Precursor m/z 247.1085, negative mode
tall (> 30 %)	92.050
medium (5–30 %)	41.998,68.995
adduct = [M-H]-
neutral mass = 248.1161
formula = C13H16N2O3
fragments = 92.050 C6H6N-; 41.998 CNO-
diagnostic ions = 41.998 = cyanate
smiles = Cc1ccc(C(=O)NC2CCC(C(=O)O)C2)cn1
instrument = Orbitrap ID-X
collision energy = NCE 60%
